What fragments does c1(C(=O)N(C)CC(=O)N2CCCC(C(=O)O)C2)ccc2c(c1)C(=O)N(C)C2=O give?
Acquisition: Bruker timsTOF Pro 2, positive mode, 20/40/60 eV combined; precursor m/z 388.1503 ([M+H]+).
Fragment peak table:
- high: 188.0352 [C10H6NO3+] / 259.0723 [C13H11N2O4+]
- mid: 103.0179 [C7H3O+] / 130.0873 [C6H12NO2+] / 160.0401 [C9H6NO2+] / 231.0778 [C12H11N2O3+]
- low: 75.0239 [C6H3+] / 84.0833
